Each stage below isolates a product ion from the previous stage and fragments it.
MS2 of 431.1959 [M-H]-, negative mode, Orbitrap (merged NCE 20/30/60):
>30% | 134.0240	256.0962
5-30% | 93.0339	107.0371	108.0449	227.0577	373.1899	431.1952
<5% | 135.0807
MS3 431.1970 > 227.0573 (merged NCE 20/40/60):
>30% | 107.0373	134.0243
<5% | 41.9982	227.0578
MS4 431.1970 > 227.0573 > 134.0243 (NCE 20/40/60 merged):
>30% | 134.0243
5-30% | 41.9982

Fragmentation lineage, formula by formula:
C26H27N2O4- -(C13H18NO)-> C13H9NO3- -(C6H5O)-> C7H4NO2-
Question: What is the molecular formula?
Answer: C26H28N2O4
Question: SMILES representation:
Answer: CCOc1ccccc1NC(=O)c1ccc(OCC(=O)Nc2ccccc2C(C)C)cc1
